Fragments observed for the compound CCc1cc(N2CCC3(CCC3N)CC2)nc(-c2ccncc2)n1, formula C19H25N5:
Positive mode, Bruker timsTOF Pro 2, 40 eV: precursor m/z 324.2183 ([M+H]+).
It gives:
mz,intensity,formula
201.1142,2,C11H13N4+
213.1141,38,C12H13N4+
252.1496,7,C16H18N3+
281.1764,100,C17H21N4+
296.1876,6,C17H22N5+
324.2177,12,C19H26N5+
Collision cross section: 187.5
